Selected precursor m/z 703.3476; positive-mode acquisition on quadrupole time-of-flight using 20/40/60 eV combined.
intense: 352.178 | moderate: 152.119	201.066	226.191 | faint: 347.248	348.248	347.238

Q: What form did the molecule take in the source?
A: [2M+H]+
Q: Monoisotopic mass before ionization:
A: 351.1695
Q: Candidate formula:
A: C19H21N5O2
Q: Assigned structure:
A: COc1cccc(-c2cc(C(=O)N3CCC(c4ncc[nH]4)CC3)[nH]n2)c1
